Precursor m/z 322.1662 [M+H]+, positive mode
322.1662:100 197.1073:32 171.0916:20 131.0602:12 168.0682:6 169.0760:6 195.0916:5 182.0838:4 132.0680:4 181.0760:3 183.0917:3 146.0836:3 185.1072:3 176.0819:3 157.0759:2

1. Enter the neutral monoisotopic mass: 321.1590
2. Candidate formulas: C18H19N5O (-0.1 ppm), C15H28FNOS2 (-2.2 ppm), C17H23NO5 (+4.1 ppm); 13 CHNOPSFCl formulas within 5 ppm
3. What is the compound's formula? C18H19N5O
4. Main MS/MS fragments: 197.1073 C13H13N2+, 171.0916 C11H11N2+, 169.0760 C11H9N2+, 168.0682 C11H8N2+, 131.0602 C8H7N2+
5. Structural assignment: N1(c2cc(OC)ncn2)CCC(c2ccc3cccnc3n2)CC1
6. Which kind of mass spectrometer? Orbitrap ID-X, MSn scans merged into one pseudo-MS2
7. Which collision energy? merged NCE 15/20/40/45/60
